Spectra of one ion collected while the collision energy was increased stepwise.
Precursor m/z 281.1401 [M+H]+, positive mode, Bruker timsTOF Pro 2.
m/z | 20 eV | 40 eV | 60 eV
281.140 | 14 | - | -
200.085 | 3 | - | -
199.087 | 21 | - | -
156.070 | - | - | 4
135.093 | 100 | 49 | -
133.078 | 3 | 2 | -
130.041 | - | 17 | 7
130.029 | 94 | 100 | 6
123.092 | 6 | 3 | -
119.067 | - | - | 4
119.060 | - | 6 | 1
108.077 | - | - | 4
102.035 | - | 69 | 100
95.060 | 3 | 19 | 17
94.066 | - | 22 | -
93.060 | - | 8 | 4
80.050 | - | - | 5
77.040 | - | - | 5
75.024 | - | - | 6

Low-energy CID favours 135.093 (C8H11N2+), whereas high-energy CID favours 102.035 (C7H4N+).
Fragments: 199.087 C12H11N2O+; 135.093 C8H11N2+; 130.041 C7H4N3+; 130.029 C8H4NO+; 102.035 C7H4N+; 95.060 C5H7N2+; 94.066 C6H8N+
Formula: C16H16N4O
Name: 3-[2-(1-methyl-1H-pyrazol-4-yl)pyrrolidine-1-carbonyl]benzonitrile
Smiles: Cn1cc(C2CCCN2C(=O)c2cccc(C#N)c2)cn1
